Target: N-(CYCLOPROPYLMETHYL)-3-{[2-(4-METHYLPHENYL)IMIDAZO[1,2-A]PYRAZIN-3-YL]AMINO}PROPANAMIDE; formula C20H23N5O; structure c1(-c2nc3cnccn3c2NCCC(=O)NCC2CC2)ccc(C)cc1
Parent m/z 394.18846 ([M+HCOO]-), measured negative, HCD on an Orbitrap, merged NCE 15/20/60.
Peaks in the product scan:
348.18242	100	C20H22N5O-
44.99764	46
112.07611	20	C6H10NO-
223.09801	10	C13H11N4-
58.02922	7	C2H4NO-
